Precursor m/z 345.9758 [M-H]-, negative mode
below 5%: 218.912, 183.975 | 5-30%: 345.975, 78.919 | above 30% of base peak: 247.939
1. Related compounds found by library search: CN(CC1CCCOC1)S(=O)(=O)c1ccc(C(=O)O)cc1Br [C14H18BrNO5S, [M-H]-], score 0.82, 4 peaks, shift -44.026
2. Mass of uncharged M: 346.9827
3. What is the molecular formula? C12H14BrNO4S
4. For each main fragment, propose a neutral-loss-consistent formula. 247.939 C7H7BrNO2S-; 78.919 Br-
5. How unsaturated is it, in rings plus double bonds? 6
6. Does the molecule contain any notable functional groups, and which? carboxylic acid; sulfonamide; benzene ring; aryl bromide
7. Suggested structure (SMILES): CN(C1CC(C(=O)O)C1)S(=O)(=O)c1ccc(Br)cc1
8. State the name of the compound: (1s,3s)-3-(N-methyl-4-bromobenzenesulfonamido)cyclobutane-1-carboxylic acid
9. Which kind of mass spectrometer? Bruker timsTOF Pro 2
10. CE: stepped 20/40/60 eV
11. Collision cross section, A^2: 173.3
